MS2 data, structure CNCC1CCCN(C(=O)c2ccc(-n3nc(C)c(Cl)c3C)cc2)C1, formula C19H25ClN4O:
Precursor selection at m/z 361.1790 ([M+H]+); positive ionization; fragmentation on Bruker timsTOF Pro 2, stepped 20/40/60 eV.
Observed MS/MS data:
Ion m/z	I(rel)	label
128.050	4	C9H6N+
129.057	3	C9H7N+
164.027	13
169.076	6	C11H9N2+
170.084	6	C11H10N2+
205.053	12	C11H10ClN2+
233.049	100	C12H10ClN2O+
330.138	8	C18H21ClN3O+
361.179	58	C19H26ClN4O+
